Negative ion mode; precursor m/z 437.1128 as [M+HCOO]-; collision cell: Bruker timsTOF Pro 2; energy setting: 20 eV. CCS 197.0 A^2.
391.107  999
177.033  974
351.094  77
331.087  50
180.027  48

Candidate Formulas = C20H16F4N2O2 (-0.5 ppm), C12H20F4N4O4S (+1.2 ppm), C23H21ClN2S (+8.2 ppm); 162 CHNOPSFCl formulas within 10 ppm
Formula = C20H16F4N2O2
Fragments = 391.107 C20H15F4N2O2-, 351.094 C20H13F2N2O2-, 177.033 C8H5F4-
Neutral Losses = CH2O2 (formic acid from the adduct) to 391.107
Groups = amide, benzene ring, trifluoromethyl, aryl fluoride
Smiles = O=C(Cc1ccc(F)cc1C(F)(F)F)NCCc1coc(-c2ccccc2)n1
Name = 2-[4-fluoro-2-(trifluoromethyl)phenyl]-N-[2-(2-phenyl-1,3-oxazol-4-yl)ethyl]acetamide
